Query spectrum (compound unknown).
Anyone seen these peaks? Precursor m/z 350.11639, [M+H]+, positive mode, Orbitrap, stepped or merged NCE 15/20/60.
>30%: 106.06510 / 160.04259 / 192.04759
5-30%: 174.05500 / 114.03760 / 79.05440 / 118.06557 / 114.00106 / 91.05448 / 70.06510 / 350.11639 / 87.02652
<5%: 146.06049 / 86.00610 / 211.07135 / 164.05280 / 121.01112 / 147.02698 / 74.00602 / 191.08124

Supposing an [M+H]+ ion, M works out to 350.11639 - 1.0073 = 349.1091 Da.
45 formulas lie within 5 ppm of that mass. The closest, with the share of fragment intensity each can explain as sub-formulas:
C11H20ClN7O2S +1.0 ppm, 92%
C16H19N3O4S -1.5 ppm, 100%
C10H20N7O3PS +1.5 ppm, 100%
C15H22F2NO2PS +4.1 ppm, 99%
Equal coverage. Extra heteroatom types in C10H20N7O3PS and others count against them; C16H19N3O4S stands (-1.5 ppm, RDBE 9).
Main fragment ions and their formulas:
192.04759 C10H10NOS+, loss of C6H10N2O3
174.05500 C10H8NO2+, loss of C6H12N2O2S
160.04259 C6H10NO2S+, loss of C10H10N2O2
118.06557 C8H8N+, loss of C8H12N2O4S
114.03760 C5H8NS+, loss of C11H12N2O4
106.06510 C7H8N+, loss of C9H12N2O4S
79.05440 C6H7+, loss of C10H13N3O4S
Structural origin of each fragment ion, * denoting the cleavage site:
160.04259 *C1SC(C)(C)C(C(=O)O)N1*
106.06510 *C(N)c1ccccc1
79.05440 *c1ccccc1
Taxa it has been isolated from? Streptomyces niveus, Streptomyces koyangensis, Streptomyces hygroscopicus, Streptomyces albidoflavus
So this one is Ampicillin, C16H19N3O4S, with SMILES CC1(C)SC2C(NC(=O)C(N)c3ccccc3)C(=O)N2C1C(=O)O.
